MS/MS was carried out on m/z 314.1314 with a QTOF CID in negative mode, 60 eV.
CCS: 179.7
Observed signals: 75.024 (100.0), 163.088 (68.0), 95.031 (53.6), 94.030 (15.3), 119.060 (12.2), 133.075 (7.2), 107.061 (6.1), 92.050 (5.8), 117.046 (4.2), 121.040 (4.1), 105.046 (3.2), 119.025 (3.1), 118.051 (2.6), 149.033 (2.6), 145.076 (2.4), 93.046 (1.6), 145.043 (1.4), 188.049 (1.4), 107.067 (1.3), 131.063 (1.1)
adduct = [M-H]-
formula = C17H18FN3O2
precursor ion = C17H17FN3O2-
fragments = 133.075 C8H9N2-, 119.060 C7H7N2-, 107.061 C6H7N2-, 95.031 C6H4F-, 75.024 C6H3-
smiles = O=C(NCc1ccnc(N2CCOCC2)c1)c1cccc(F)c1
